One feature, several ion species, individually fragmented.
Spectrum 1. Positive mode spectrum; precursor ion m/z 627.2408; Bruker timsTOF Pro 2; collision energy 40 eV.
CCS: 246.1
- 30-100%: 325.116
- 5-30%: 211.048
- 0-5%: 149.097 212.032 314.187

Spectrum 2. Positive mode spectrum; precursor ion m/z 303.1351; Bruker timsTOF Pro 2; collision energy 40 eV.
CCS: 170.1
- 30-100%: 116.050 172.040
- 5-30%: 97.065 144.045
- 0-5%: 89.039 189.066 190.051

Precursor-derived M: 302.1258 from 627.2408 as [2M+Na]+, 302.1278 from 303.1351 as [M+H]+.
1. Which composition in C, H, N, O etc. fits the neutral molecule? C16H18N2O4
2. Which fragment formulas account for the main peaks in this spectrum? from the [2M+Na]+ precursor, 325.116 C16H18N2NaO4+, 212.032 C10H7NNaO3+, 211.048 C10H8N2NaO2+
3. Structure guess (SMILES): CCC(C)(CC(=O)O)NC(=O)c1coc(-c2ccccc2)n1
